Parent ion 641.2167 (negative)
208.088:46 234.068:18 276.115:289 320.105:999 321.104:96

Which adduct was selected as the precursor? [2M-H]-
What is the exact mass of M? 321.1113
Formula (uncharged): C18H15N3O3
Best-matching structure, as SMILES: O=C(O)C1CC1C(=O)Nc1cccc(-c2nc3ccccc3[nH]2)c1
Which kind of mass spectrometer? Bruker timsTOF Pro 2
Energy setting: stepped 20/40/60 eV
CCS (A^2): 258.3
